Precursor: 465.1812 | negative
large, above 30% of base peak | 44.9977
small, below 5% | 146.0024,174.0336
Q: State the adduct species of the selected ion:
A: [M+HCOO]-
Q: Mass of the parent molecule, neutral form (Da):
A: 420.1831
Q: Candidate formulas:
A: C20H28N4O4S (-0.3 ppm), C17H32ClF3N2O2S (+1.2 ppm), C12H32N6O6S2 (+1.2 ppm); 78 CHNOPSFCl formulas within 5 ppm
Q: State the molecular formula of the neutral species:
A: C20H28N4O4S
Q: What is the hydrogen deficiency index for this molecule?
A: 9
Q: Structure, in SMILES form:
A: CCOc1ccc(CNC(=O)C2CCN(S(=O)(=O)c3cn(CC)cn3)CC2)cc1
Q: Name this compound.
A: N-[(4-ETHOXYPHENYL)METHYL]-1-[(1-ETHYL-1H-IMIDAZOL-4-YL)SULFONYL]PIPERIDINE-4-CARBOXAMIDE
Q: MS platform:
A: Orbitrap ID-X
Q: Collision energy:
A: NCE 60
